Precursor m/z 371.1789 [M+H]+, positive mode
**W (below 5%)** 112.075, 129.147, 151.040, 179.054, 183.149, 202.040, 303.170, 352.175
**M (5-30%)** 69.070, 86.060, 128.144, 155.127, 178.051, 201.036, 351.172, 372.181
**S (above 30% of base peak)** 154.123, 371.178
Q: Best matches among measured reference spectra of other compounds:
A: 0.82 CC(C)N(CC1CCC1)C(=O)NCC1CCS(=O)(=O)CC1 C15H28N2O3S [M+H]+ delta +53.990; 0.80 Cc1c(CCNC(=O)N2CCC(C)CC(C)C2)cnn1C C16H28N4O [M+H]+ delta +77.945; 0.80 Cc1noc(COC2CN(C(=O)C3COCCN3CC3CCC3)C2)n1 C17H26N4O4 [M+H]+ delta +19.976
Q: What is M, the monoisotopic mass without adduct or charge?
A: 370.1704
Q: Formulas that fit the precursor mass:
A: C13H28ClFN6OS (-0.4 ppm), C15H32Cl2N4S (-2.3 ppm), C18H24F2N2O4 (+3.3 ppm), C15H29Cl2FN4O (+3.7 ppm); 74 CHNOPSFCl formulas within 10 ppm
Q: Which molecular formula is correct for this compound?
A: C18H24F2N2O4
Q: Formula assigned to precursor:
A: C18H25F2N2O4+
Q: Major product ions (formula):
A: 351.172 C18H24FN2O4+, 201.036 C9H7F2O3+, 183.149 C10H19N2O+, 154.123 C9H16NO+, 128.144 C8H18N+, 86.060 C4H8NO+, 69.070 C5H9+
Q: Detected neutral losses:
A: FH (hydrogen fluoride) to 351.172
Q: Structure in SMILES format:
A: CC(C)N(CC1CCC1)C(=O)NCc1cc2c(cc1OC(F)F)OCO2
Q: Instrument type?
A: Bruker timsTOF Pro 2
Q: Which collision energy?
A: 20 eV
Q: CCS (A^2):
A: 184.7
